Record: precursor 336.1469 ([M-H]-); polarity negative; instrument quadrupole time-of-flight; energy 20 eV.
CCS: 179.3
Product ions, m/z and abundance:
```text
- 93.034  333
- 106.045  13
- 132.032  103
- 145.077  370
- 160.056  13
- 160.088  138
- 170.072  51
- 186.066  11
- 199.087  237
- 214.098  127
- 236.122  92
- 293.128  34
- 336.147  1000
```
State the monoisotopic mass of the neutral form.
337.1539
So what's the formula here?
C18H19N5O2
Annotated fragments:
93.034 C6H5O-
Neutral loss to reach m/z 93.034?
C12H13N5O
Key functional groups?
amide, benzene ring
Structure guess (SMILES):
CCc1nnnn1-c1ccccc1NC(=O)C(C)Oc1ccccc1
